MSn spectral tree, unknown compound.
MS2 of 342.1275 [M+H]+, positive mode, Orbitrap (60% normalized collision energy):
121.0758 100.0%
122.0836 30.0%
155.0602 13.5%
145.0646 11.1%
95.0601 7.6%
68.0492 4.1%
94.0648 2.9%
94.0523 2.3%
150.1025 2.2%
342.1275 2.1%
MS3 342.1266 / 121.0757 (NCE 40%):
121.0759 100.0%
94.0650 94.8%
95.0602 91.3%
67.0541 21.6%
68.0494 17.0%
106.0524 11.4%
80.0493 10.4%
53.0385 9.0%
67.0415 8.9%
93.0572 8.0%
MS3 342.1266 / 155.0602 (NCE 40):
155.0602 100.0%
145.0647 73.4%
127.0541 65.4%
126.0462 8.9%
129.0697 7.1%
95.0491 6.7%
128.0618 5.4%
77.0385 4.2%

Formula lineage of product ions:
C18H20N3O2S+, minus C11H11NO2S gives C7H9N2+
Formula: C18H19N3O2S
Name: 4-methyl-1-{[1-(naphthalene-1-sulfonyl)azetidin-3-yl]methyl}-1H-pyrazole
Smiles: Cc1cnn(CC2CN(S(=O)(=O)c3cccc4ccccc34)C2)c1
